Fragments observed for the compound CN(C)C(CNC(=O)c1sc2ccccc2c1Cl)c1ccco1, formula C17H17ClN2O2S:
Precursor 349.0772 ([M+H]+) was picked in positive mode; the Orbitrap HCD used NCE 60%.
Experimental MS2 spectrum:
mass	95.0126	166.9718	194.9667
RelativeIntensity	0.026	0.080	1.000
label	-	C8H4ClS+	C9H4ClOS+
